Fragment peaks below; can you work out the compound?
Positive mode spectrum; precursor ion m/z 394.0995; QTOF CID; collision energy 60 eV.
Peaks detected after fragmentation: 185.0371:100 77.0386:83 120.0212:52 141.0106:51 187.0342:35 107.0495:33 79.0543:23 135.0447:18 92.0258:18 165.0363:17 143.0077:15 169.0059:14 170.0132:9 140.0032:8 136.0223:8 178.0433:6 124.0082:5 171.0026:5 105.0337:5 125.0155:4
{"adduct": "[M+H]+", "formula": "C18H20ClN3O3S", "smiles": "COc1cc(CNc2cc(-c3cccs3)nn2CCO)cc(Cl)c1OC"}
